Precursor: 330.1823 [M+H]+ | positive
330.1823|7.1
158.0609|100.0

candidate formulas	C11H23N9OS (+1.2 ppm), C15H30ClF2NS (-1.6 ppm), C18H23N3O3 (+3.3 ppm); 35 CHNOPSFCl formulas within 10 ppm
formula	C18H23N3O3
fragments	158.0609 C10H8NO+
groups	carboxylic acid; amide; tertiary amine; benzene ring; indole; piperazine
name	3-[4-(1-methyl-1H-indole-3-carbonyl)piperazin-1-yl]butanoic acid
smiles	CC(CC(=O)O)N1CCN(C(=O)c2cn(C)c3ccccc23)CC1
instrument	Bruker timsTOF Pro 2
collision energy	20 eV
ccs	183.6
